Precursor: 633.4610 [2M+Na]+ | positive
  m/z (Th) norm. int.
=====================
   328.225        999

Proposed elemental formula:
C19H31NO2
Parent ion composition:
C38H62N2NaO4+
Instrument:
Bruker timsTOF Pro 2
Energy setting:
60 eV
Collision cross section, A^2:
257.4
